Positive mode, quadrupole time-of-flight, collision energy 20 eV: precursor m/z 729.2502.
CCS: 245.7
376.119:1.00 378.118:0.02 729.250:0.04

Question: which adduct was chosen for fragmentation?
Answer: [2M+Na]+
Question: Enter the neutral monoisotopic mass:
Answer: 353.1297
Question: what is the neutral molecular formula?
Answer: C17H23NO5S
